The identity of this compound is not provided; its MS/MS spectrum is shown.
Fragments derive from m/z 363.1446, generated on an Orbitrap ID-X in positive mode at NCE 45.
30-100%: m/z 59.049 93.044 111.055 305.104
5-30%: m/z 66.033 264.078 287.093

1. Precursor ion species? [M]+
2. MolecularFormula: C20H19N4O3+
3. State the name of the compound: Sepantronium
4. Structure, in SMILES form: c1cnc(C[n+]2c3c(n(CCOC)c2C)C(=O)c2ccccc2C3=O)cn1
